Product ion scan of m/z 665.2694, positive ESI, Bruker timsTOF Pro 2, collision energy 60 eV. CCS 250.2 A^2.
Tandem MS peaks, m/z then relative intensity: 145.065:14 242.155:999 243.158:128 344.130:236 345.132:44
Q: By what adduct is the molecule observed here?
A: [2M+Na]+
Q: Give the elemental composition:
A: C17H23NO3S
Q: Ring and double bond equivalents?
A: 7
Q: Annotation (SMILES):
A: CC(CS(C)(=O)=O)N(C(=O)c1ccc2c(c1)CCC2)C1CC1
Q: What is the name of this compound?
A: N-cyclopropyl-N-(1-methanesulfonylpropan-2-yl)-2,3-dihydro-1H-indene-5-carboxamide
